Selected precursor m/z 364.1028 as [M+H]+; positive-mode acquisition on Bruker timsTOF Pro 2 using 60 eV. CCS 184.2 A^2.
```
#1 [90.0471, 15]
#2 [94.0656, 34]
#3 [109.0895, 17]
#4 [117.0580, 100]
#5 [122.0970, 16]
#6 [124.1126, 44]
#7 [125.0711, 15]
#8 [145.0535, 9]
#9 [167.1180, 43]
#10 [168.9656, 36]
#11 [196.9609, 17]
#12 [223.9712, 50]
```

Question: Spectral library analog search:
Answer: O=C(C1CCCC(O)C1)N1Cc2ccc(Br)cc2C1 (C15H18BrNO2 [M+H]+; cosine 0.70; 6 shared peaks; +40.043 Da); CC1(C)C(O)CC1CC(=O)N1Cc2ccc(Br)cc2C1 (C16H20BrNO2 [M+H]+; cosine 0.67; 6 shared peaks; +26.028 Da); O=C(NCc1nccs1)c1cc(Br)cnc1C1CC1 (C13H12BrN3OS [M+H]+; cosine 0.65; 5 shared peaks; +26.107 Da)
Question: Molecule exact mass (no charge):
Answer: 363.0946
Question: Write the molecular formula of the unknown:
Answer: C17H22BrN3O
Question: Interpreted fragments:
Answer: 223.9712 C9H7BrNO+, 124.1126 C8H14N+, 117.0580 C8H7N+
Question: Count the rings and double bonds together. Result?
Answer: 8
Question: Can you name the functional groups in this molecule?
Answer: tertiary amine; urea; benzene ring; pyrrolidine; aryl bromide
Question: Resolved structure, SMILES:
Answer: CC1CN(C2CC2)CC1NC(=O)N1Cc2ccc(Br)cc2C1
